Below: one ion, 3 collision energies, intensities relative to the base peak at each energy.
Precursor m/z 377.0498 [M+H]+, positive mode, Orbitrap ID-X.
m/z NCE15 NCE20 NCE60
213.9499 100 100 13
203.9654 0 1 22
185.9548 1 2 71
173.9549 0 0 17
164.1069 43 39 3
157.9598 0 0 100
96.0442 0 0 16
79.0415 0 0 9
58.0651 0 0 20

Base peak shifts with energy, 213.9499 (C7H5BrNO2+) first, then 157.9598 (C5H5BrN+) at the top of the ramp.
Fragments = 213.9499 C7H5BrNO2+; 185.9548 C6H5BrNO+; 173.9549 C5H5BrNO+; 164.1069 C10H14NO+; 157.9598 C5H5BrN+; 96.0442 C5H6NO+; 58.0651 C3H8N+
Formula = C17H17BrN2O3
Smiles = CC1CN(C(=O)Cn2cc(Br)ccc2=O)Cc2ccccc2O1
